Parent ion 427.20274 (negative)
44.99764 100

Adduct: [M+HCOO]-
neutral_monoisotopic_mass: 382.2039
Formulas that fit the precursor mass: C16H24F2N8O (+1.1 ppm), C18H36ClO4P (+1.5 ppm), C18H30N4O3S (+1.8 ppm); 31 CHNOPSFCl formulas within 5 ppm
Identify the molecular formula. C18H30N4O3S
Elemental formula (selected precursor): C19H31N4O5S-
What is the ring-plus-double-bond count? 6
Tentative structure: CCn1cnc(S(=O)(=O)N2CCC(C(=O)NC3CCCCCC3)CC2)c1
Molecule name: N-cycloheptyl-1-[(1-ethyl-1H-imidazol-4-yl)sulfonyl]piperidine-4-carboxamide
Which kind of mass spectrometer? Orbitrap ID-X
Energy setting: NCE 20
